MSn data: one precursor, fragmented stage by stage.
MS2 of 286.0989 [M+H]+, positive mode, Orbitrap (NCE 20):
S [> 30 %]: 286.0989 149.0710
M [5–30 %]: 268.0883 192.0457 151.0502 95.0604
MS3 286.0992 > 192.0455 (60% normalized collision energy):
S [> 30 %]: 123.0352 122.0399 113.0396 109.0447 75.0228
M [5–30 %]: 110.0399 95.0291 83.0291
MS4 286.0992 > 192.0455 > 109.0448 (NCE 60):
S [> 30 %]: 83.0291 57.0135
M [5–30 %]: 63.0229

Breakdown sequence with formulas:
C15H13FN3O2+ -(C5H6N2)-> C10H7FNO2+
{"formula": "C15H12FN3O2", "smiles": "O=C(Nc1cccnc1)C1CC(c2ccc(F)cc2)=NO1"}
